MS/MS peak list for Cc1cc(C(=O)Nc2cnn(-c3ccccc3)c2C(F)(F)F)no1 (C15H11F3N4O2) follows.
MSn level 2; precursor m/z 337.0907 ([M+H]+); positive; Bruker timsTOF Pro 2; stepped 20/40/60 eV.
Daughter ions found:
Product m/z | 337.091 | 110.024 | 254.054 | 142.053 | 211.048 | 191.042 | 234.047 | 251.093 | 317.084 | 206.053 | 129.045 | 77.039
rel_int | 100 | 38 | 32 | 18 | 16 | 15 | 15 | 13 | 10 | 9 | 8 | 7
annotation | C15H12F3N4O2+ | C5H4NO2+ | C11H7F3N3O+ | C9H6N2+ | C10H6F3N2+ | - | C11H6F2N3O+ | C14H11N4O+ | C15H11F2N4O2+ | C10H6F2N3+ | - | C6H5+
